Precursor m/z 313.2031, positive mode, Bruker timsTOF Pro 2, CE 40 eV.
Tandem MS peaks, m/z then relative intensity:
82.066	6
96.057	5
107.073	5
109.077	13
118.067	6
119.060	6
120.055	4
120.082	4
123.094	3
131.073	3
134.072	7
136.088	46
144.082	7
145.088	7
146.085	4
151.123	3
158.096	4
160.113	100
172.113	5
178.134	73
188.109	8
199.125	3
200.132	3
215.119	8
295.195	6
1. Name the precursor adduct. [M+H]+
2. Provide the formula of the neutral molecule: C18H24N4O
3. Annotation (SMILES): CCCn1cc(NC2CCCN(c3ccc(C)cc3)C2=O)cn1
